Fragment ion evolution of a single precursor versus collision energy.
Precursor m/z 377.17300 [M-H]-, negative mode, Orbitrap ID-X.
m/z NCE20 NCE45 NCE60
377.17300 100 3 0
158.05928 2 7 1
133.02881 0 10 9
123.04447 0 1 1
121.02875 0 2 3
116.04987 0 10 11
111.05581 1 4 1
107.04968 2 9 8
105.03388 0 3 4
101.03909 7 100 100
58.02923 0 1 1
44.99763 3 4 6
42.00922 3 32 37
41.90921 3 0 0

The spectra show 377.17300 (C20H21N6O2-) as the strongest signal at low energy, with 101.03909 (C8H5-) taking its place at high energy.
Composition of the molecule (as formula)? C20H22N6O2
Which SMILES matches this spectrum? O=C(OCc1ccccc1)N1CCN(C(c2ccccc2)c2nn[nH]n2)CC1
